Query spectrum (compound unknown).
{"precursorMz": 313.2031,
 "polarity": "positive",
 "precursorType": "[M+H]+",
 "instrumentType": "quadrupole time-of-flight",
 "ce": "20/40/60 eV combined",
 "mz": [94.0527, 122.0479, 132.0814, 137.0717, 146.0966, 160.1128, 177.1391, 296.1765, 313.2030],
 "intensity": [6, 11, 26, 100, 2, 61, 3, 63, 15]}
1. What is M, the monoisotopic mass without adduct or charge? 312.1950
2. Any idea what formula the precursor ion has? C18H25N4O+
3. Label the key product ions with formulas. 296.1765 C18H22N3O+, 160.1128 C11H14N+, 137.0717 C7H9N2O+, 132.0814 C9H10N+, 122.0479 C6H6N2O+
4. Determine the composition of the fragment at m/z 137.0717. C7H9N2O+
5. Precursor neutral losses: H3N (ammonia) to 296.1765
6. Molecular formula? C18H24N4O
7. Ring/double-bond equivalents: 9
8. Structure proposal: CC(C)c1cc(C(=O)N2CCCc3cc(CCN)ccc32)n[nH]1
9. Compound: 2-{1-[5-(propan-2-yl)-1H-pyrazole-3-carbonyl]-1,2,3,4-tetrahydroquinolin-6-yl}ethan-1-amine
